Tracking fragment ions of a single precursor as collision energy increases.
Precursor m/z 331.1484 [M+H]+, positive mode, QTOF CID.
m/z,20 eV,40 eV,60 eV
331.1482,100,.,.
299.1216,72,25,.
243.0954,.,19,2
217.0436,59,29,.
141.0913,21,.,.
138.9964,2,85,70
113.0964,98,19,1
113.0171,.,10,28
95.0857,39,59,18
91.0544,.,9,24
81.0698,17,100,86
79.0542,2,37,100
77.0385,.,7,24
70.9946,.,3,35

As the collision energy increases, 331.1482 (C18H23N2O2S+) gives way to 79.0542 (C6H7+) as the dominant ion.
formula: C18H22N2O2S
smiles: C=CC(C)(CCOC)C(=O)Nc1nc(Cc2ccccc2)cs1
